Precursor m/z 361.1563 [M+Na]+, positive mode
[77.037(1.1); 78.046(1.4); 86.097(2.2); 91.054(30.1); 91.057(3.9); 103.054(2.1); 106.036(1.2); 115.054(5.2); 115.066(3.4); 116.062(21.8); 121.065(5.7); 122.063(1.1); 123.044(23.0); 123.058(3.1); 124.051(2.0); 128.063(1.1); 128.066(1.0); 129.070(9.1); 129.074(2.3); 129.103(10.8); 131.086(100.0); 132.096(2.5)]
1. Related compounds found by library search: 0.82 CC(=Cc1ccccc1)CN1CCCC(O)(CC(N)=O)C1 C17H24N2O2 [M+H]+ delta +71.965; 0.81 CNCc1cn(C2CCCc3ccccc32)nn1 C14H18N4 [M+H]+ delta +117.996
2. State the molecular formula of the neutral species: C17H26N2O3S
3. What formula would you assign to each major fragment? 131.086 C10H11+; 116.062 C9H8+; 91.054 C7H7+
4. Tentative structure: CCN(C(=O)NCc1ccc2c(c1)CCC2)C(C)CS(C)(=O)=O
5. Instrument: Bruker timsTOF Pro 2
6. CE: 60 eV
7. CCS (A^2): 176.1
